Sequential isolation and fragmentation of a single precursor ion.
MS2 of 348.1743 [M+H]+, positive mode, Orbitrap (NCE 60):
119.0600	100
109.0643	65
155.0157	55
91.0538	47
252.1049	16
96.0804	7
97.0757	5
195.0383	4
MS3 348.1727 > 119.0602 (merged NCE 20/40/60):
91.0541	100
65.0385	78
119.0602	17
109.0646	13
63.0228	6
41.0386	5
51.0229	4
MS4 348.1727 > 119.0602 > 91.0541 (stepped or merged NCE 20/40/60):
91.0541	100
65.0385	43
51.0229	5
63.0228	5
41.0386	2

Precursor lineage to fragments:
C18H26N3O2S+ -(C11H19NO2S)-> C7H7N2+ -(N2)-> C7H7+
formula: C18H25N3O2S
smiles: CCc1nccn1CC1CCN(S(=O)(=O)c2ccc(C)cc2)CC1
